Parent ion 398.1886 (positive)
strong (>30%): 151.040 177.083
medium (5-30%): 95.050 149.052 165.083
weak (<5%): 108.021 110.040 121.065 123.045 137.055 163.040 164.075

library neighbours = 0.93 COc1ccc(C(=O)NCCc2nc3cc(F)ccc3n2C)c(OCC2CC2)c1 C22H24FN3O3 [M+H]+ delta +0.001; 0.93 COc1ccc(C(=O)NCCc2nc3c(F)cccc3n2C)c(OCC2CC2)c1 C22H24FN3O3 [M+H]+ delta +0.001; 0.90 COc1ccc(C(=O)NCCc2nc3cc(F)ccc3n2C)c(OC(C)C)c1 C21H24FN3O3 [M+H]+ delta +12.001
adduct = [M+H]+
formula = C22H24FN3O3
smiles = COc1ccc(C(=O)NCCc2nc3ccc(F)cc3n2C)c(OCC2CC2)c1
name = 2-(cyclopropylmethoxy)-N-[2-(6-fluoro-1-methyl-1H-1,3-benzodiazol-2-yl)ethyl]-4-methoxybenzamide
instrument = Bruker timsTOF Pro 2
collision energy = 60 eV
ccs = 200.6
